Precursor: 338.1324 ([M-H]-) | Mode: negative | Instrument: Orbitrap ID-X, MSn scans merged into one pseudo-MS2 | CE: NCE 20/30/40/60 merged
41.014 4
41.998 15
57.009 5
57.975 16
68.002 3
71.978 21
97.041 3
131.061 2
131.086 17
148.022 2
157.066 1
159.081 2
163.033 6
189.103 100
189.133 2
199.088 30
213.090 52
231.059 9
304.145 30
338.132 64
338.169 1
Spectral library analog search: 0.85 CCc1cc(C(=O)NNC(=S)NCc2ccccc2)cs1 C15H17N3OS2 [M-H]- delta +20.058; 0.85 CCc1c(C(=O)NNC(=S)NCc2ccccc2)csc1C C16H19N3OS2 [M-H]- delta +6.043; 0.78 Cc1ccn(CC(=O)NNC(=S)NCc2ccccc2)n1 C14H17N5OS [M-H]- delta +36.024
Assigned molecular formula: C19H21N3OS
Annotated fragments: 189.103 C11H13N2O-, 131.086 C10H11-, 71.978 CN2S-, 57.975 CNS-, 41.998 CNO-
Structure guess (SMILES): Cc1ccc(C2CC2C(=O)NNC(=S)NCc2ccccc2)cc1
